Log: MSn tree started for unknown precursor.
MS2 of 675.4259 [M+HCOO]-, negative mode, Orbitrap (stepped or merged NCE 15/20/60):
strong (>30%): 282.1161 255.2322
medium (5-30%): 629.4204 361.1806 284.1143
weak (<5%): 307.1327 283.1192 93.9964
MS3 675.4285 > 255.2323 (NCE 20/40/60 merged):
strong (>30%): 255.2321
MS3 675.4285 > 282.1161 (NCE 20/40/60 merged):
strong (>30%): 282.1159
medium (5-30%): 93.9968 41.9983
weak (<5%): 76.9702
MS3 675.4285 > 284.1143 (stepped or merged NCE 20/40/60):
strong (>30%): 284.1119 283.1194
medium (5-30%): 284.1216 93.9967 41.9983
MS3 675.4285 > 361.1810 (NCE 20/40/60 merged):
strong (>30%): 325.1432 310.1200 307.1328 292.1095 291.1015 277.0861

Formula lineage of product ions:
C39H60FO8- -(C23H29FO6)-> C16H31O2-
1. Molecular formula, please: C38H59FO6
2. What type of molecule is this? Steroids and steroid derivatives / Pregnane steroids
3. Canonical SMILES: CCCCCCCCCCCCCCCC(=O)OCC(=O)C1(O)C(C)CC2C3CCC4=CC(=O)C=CC4(C)C3(F)C(O)CC21C
4. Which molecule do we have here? dexamethasone palmitate
